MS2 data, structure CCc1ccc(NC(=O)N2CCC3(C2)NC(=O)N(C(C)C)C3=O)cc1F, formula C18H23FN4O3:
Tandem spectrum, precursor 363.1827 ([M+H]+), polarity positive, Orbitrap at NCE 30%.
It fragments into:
198.123 100,
139.050 94,
196.071 30,
182.056 18,
224.103 15,
113.071 12,
154.024 9,
86.060 8,
44.049 5,
166.066 4,
95.060 4
